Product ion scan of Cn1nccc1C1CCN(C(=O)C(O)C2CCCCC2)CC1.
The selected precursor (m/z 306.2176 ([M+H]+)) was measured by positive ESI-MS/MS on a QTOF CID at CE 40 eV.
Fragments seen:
(67.0538 0.127) (79.0541 0.061) (81.0696 0.128) (83.0603 0.088) (84.0806 0.633)
(93.0697 0.034) (95.0603 0.370) (95.0858 0.566) (107.0606 0.092) (108.0804 0.061)
(109.0759 0.098) (110.0605 0.029) (121.0762 0.241) (134.0857 0.056) (135.0926 0.072)
(147.0917 0.048) (149.1077 0.360) (164.0823 0.374) (166.1343 1.000) (192.1135 0.494)
